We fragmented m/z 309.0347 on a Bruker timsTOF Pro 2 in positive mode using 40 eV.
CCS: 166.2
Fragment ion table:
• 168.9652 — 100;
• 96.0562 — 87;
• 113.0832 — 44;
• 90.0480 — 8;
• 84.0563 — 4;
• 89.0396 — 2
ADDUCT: [M+H]+
FRAGMENTS: 168.9652 C7H6Br+; 113.0832 C4H9N4+; 96.0562 C4H6N3+
FORMULA: C12H13BrN4O
RDBE: 8
GROUPS: amide; benzene ring; aryl bromide
SMILES: Cc1nc(CNC(=O)Cc2cccc(Br)c2)n[nH]1
